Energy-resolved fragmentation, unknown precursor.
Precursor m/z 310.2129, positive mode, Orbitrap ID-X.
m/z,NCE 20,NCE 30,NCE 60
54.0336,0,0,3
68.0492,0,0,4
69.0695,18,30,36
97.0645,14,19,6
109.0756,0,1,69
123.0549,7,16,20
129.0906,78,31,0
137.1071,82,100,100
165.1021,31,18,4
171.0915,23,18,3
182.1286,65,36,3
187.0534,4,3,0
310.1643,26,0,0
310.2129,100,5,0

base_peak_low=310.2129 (C16H28N3O3+); base_peak_high=137.1071 (C8H13N2+)
1. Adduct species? [M+H]+
2. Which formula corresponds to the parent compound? C16H27N3O3
3. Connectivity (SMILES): CCn1nc(C)c(CC(=O)NC(C)(C)CCC(=O)OC)c1C
